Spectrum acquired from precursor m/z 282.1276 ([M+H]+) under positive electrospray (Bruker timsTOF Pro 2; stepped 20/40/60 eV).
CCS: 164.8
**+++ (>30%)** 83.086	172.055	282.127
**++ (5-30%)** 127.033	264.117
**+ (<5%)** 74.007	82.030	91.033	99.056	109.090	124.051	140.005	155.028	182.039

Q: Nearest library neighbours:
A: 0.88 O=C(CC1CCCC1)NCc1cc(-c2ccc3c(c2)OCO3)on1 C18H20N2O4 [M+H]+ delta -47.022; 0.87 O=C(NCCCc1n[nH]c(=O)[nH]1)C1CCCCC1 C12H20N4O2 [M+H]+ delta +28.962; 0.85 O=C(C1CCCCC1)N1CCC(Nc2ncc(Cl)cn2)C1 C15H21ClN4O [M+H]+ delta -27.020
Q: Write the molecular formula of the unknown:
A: C13H19N3O2S
Q: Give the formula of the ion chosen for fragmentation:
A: C13H20N3O2S+
Q: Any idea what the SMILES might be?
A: C=C(C)CC(C)C(=O)NCc1cc(=O)nc(SC)[nH]1
